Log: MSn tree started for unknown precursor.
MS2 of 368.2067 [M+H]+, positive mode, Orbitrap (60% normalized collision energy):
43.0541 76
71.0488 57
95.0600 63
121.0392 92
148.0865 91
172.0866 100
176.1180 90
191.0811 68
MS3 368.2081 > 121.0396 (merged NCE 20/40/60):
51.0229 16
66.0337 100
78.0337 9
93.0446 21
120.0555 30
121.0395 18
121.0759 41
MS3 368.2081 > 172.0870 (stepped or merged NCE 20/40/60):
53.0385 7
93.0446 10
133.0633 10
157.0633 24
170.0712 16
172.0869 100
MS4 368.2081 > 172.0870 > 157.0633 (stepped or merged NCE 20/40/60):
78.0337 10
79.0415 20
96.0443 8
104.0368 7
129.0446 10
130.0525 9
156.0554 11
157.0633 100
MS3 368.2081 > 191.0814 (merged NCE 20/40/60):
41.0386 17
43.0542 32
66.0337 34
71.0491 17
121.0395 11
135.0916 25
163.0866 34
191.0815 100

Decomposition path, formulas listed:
C20H26N5O2+ -(C14H21N3O)-> C6H5N2O+
C20H26N5O2+ -(C10H16N2O2)-> C10H10N3+ -(CH3)-> C9H7N3+
C20H26N5O2+ -(C10H15N3)-> C10H11N2O2+
What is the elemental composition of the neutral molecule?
C20H25N5O2
Give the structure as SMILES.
CC(C)C(=O)Nc1cc(C(=O)Nc2cccnc2N2CCCCC2)ccn1
